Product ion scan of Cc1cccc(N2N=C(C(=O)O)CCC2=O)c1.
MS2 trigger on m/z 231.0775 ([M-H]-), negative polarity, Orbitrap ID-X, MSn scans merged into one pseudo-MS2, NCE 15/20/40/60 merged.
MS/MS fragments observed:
strong (>30%): 106.0660 [C7H8N-] 187.0872 [C11H11N2O-] 41.9983 [CNO-]
medium (5-30%): 160.0764 [C10H10NO-]
weak (<5%): 129.0456 [C8H5N2-] 144.0815 [C10H10N-]
